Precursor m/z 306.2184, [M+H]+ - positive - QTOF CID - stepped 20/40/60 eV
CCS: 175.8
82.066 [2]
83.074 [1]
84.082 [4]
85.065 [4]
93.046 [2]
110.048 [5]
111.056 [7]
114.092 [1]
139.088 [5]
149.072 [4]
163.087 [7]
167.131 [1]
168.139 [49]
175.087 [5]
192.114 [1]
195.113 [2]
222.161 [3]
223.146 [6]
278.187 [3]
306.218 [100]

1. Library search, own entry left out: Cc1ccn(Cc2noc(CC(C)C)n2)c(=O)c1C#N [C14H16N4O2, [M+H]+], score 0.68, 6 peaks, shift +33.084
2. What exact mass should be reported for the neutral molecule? 305.2103
3. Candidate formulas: C10H27N9S (+0.4 ppm), C17H27N3O2 (+2.6 ppm), C12H28ClN7 (+5.4 ppm), C10H24FN9O (+7.7 ppm); 9 CHNOPSFCl formulas within 10 ppm
4. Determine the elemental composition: C17H27N3O2
5. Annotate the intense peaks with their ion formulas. 175.087 C10H11N2O+, 168.139 C10H18NO+, 163.087 C9H11N2O+, 139.088 C7H11N2O+, 111.056 C5H7N2O+
6. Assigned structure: c1cnc(OCC)c(NC2CCN(C(=O)C(C)(C)C)CC2)c1
